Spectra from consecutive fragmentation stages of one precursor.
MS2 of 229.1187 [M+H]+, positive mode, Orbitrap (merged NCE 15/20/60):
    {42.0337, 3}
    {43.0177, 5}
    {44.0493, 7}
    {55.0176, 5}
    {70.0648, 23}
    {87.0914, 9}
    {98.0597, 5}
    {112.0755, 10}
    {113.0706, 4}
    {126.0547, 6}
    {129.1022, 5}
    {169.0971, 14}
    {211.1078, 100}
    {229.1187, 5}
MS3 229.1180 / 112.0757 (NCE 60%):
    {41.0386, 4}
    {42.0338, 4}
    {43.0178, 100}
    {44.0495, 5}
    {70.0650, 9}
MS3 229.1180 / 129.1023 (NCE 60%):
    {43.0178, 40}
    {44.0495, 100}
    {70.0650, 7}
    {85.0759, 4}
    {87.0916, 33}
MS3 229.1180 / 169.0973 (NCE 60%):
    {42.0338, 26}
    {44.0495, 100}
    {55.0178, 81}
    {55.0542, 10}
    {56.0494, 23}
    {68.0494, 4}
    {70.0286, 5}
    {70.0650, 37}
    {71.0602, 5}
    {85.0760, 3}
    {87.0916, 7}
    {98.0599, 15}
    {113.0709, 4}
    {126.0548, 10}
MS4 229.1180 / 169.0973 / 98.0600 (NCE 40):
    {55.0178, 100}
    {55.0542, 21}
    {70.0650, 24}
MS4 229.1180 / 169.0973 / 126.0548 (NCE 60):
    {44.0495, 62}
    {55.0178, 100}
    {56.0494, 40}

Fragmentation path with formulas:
C10H17N2O4+, minus C4H7NO3 gives C6H10NO+
C10H17N2O4+, minus C4H4O3 gives C6H13N2O+
C10H17N2O4+, minus C2H4O2 gives C8H13N2O2+, minus C3H5NO gives C5H8NO+
C10H17N2O4+, minus C2H4O2 gives C8H13N2O2+, minus C2H5N gives C6H8NO2+
Proposed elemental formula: C10H16N2O4
Translate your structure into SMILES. CC(=O)N1CCN(C(=O)CCC(=O)O)CC1
